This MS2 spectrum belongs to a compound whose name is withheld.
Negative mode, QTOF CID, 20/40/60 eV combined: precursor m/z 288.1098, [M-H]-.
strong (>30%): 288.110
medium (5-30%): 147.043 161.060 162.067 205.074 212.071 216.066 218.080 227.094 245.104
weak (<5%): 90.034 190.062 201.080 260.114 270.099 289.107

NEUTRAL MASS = 289.1175
PRECURSOR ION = C13H14N5O3-
FRAGMENTS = 260.114 C12H14N5O2-; 245.104 C12H13N4O2-; 227.094 C12H11N4O-; 205.074 C9H9N4O2-; 162.067 C8H8N3O-
NEUTRAL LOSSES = CO (carbon monoxide) to 260.114, CHNO (isocyanic acid) to 245.104
FORMULA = C13H15N5O3
RDBE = 9
GROUPS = amide, lactam, pyridine, piperazine, pyrazole
SMILES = Cc1cc(C(=O)N2CCNC(=O)C2)c2c(=O)[nH]n(C)c2n1
